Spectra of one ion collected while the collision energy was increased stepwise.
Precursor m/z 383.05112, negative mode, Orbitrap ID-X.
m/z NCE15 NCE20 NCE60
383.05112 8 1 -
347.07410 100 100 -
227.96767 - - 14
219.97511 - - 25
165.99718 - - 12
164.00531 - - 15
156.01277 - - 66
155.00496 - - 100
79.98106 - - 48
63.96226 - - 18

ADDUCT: [M+Cl]-
FORMULA: C13H20N2O5S2
SMILES: COC1CC(NS(=O)(=O)c2cccc(S(N)(=O)=O)c2)C1(C)C
